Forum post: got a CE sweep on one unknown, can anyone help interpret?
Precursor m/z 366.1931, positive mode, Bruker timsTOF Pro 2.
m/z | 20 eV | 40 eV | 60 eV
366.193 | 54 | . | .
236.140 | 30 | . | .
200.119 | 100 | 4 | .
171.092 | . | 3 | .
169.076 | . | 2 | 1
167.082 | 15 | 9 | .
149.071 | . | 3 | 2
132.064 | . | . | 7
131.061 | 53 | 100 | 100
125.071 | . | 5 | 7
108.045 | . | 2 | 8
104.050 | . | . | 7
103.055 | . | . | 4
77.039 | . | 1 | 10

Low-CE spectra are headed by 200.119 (C12H14N3+); high-CE spectra are headed by 131.061 (C8H7N2+).
Adduct: [M+H]+
Formula: C20H23N5O2
Smiles: C1CC(Oc2ccnc(CNC(C)=O)c2)CN1Cc1cccc2cn[nH]c12
Name: N-{[4-({1-[(1H-indazol-7-yl)methyl]pyrrolidin-3-yl}oxy)pyridin-2-yl]methyl}acetamide
